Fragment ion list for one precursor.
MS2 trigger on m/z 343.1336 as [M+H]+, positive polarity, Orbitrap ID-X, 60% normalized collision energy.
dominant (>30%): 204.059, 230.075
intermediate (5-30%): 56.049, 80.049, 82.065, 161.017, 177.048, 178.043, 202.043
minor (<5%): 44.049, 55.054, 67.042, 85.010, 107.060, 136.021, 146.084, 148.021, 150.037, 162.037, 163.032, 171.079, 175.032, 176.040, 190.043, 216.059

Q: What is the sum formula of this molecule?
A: C16H18N6OS
Q: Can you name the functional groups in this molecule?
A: tertiary amine, aniline nitrogen, piperazine, thiophene
Q: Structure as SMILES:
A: Cc1nc(CN2CCN(c3ccc(-c4cccs4)nn3)CC2)no1
